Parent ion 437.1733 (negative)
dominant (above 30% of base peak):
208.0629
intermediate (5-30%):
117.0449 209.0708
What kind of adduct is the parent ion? [M-H]-
Calc. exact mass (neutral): 438.1804
Candidate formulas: C25H22N6O2 (+0.3 ppm), C23H31ClO6 (-0.8 ppm), C17H31F5N2OS2 (+1.8 ppm), C15H28F2N8OS2 (+2.3 ppm), C19H33Cl2FN4S (+4.3 ppm); 98 CHNOPSFCl formulas within 5 ppm
Give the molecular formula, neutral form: C25H22N6O2
Groups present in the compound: amide, methoxy, benzene ring, pyridine, indole
Proposed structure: COc1ccccc1-n1nnc(C(=O)NCCc2c[nH]c3ccccc23)c1-c1ccccn1
Which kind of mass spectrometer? Orbitrap ID-X
CE: NCE 60%
